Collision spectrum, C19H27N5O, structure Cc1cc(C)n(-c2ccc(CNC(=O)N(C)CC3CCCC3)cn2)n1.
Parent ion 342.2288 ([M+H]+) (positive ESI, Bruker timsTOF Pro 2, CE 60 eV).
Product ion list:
229.109=100% C12H13N4O+
144.081=64%
146.085=55%
185.073=50% C11H9N2O+
159.094=45%
187.111=35%
